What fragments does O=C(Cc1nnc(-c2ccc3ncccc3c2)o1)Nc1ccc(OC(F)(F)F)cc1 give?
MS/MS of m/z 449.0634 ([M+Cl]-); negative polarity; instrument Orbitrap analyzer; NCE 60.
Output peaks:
Major (above 30% of base peak): [65.9979 [C3NO-]]
Moderate (5-30%): [236.0454, 168.0558, 210.0663 [C12H8N3O-], 176.0320, 84.9900 [CF3O-], 140.0496]
Minor (below 5%): [41.9980 [CNO-], 200.0315]
